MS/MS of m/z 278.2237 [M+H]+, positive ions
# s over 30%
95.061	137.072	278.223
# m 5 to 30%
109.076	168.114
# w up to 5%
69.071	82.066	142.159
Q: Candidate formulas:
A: C13H28FN3O2 (-0.5 ppm), C14H32NO2P (-2.3 ppm), C15H32ClNO (-3.0 ppm), C16H27N3O (+3.6 ppm), C13H31N3OS (-8.5 ppm); 6 CHNOPSFCl formulas within 10 ppm
Q: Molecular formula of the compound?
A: C16H27N3O
Q: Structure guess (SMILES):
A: CC(C1CCCCC1)N(C)C(=O)CCc1ccn(C)n1
Q: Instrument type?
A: Bruker timsTOF Pro 2
Q: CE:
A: stepped 20/40/60 eV
